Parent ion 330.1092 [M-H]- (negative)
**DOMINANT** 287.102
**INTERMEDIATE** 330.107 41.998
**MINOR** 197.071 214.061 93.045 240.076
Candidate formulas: C16H17N3O5 (-1.0 ppm), C22H15F2N (-2.4 ppm), C10H23Cl2N5O3 (-4.0 ppm); 25 CHNOPSFCl formulas within 5 ppm. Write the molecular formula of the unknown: C16H17N3O5. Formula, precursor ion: C16H16N3O5-. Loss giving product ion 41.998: C15H16N2O4. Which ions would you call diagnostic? 41.998 = cyanate. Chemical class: Pyrimidine nucleosides / Pyrimidine 2-deoxyribonucleosides. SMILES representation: O=C(Nc1ccn(C2CC(O)C(CO)O2)c(=O)n1)c1ccccc1. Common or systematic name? N4-Benzoyl-2'-deoxycytidine. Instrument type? Orbitrap ID-X. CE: 20% (normalized).
